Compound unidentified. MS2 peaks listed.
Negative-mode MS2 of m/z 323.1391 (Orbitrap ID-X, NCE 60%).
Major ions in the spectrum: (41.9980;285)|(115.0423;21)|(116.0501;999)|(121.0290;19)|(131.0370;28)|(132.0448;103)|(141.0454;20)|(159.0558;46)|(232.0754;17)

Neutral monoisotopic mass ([M-H]-): 323.1391 + 1.0073 = 324.1464 Da
My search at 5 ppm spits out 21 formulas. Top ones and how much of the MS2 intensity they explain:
C13H21N6O2P 0.0 ppm, 99%
C14H21ClN6O -0.5 ppm, 98%
C12H17FN8O2 +1.6 ppm, 100%
C19H20N2O3 -3.1 ppm, 100%
C17H19F3N2O +4.4 ppm, 98%
Fragment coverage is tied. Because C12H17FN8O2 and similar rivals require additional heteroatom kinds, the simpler C19H20N2O3 is chosen (-3.1 ppm; RDBE 11).
The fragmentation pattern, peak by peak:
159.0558 C9H7N2O-, loss of C10H12O2
116.0501 C8H6N-, loss of C11H13NO3
41.9980 CNO-, loss of C18H19NO2; cyanate
Substructures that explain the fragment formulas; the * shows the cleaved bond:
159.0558 *NC(=O)c1cc2ccccc2[nH]1
116.0501 *c1cc2ccccc2[nH]1
ID: COc1cccc(C(CNC(=O)c2cc3ccccc3[nH]2)OC)c1  FORMULA: C19H20N2O3
